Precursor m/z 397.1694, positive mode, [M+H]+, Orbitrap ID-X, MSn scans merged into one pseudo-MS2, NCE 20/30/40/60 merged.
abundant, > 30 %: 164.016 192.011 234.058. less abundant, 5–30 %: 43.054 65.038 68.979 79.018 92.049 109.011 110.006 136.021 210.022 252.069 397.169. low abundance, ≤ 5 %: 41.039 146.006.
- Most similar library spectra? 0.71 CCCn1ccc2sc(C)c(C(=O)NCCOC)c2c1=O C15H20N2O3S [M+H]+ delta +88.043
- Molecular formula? C21H24N4O2S
- Top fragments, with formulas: 234.058 C12H12NO2S+, 192.011 C9H6NO2S+, 164.016 C8H6NOS+, 146.006 C8H4NS+, 136.021 C7H6NS+, 92.049 C6H6N+, 79.018 C5H3O+, 43.054 C3H7+
- Which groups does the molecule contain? amide, pyridine, piperazine, thiophene
- Please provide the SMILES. CCCn1ccc2sc(C)c(C(=O)N3CCN(c4ccccn4)CC3)c2c1=O
- Which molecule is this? 2-METHYL-5-PROPYL-3-[4-(PYRIDIN-2-YL)PIPERAZINE-1-CARBONYL]-4H,5H-THIENO[3,2-C]PYRIDIN-4-ONE
